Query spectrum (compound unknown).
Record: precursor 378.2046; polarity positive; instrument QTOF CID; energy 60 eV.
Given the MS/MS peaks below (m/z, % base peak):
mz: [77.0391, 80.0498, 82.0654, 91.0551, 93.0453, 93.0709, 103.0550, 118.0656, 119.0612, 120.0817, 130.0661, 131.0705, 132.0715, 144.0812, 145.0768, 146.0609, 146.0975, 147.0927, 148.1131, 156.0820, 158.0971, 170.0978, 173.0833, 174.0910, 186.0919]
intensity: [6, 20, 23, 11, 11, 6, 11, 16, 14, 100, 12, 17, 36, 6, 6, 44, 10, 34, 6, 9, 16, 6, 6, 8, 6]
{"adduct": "[M+H]+", "formula": "C20H23N7O", "smiles": "Cc1cccc2c1N(C(=O)C1CCN(c3ccc4nnnn4n3)CC1)CCC2"}
